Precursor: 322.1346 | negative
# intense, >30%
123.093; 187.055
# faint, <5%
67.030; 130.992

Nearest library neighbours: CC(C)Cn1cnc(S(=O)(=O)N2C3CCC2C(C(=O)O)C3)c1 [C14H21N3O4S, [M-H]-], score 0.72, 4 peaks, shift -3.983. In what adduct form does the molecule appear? [M-H]-. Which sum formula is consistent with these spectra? C14H21N5O2S. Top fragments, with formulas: 187.055 C7H11N2O2S-, 123.093 C7H11N2-. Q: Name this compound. 1-tert-butyl-N-(3-cyclopropyl-4-methyl-1H-pyrazol-5-yl)-1H-pyrazole-4-sulfonamide. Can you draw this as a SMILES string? Cc1c(C2CC2)n[nH]c1NS(=O)(=O)c1cnn(C(C)(C)C)c1. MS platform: Bruker timsTOF Pro 2. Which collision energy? 40 eV. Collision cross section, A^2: 179.1.
